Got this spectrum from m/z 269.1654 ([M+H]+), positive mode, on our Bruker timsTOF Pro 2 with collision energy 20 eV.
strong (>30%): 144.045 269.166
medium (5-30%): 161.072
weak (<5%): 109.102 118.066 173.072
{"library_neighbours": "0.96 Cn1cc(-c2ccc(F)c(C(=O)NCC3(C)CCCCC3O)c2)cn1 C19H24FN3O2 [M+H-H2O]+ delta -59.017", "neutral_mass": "268.1576", "candidate_formulas": "C17H20N2O (+2.1 ppm), C14H21FN2O2 (-2.2 ppm), C15H25O2P (-4.1 ppm), C11H22F2N2O3 (-6.4 ppm); 13 CHNOPSFCl formulas within 10 ppm", "formula": "C17H20N2O", "fragments": "161.072 C9H9N2O+, 144.045 C9H6NO+, 118.066 C8H8N+", "smiles": "O=C(NC1CC12CCCCC2)c1ccc2cc[nH]c2c1"}
